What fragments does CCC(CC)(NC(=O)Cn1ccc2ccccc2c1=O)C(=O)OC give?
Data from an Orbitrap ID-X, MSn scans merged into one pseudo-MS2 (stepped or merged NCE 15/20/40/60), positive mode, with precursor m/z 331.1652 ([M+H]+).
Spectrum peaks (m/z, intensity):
30-100% at m/z 186.055, 158.060, 146.060, 128.049.
5-30% at m/z 119.049, 95.049, 75.023, 51.023.
0-5% at m/z 129.045, 91.054, 77.039.
